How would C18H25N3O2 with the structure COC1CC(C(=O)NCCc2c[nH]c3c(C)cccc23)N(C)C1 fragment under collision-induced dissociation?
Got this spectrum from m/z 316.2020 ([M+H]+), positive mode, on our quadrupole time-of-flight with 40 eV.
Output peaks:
82.066 : 1.00
114.092 : 0.92
143.074 : 0.02
158.098 : 0.08
CCS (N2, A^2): 172.3
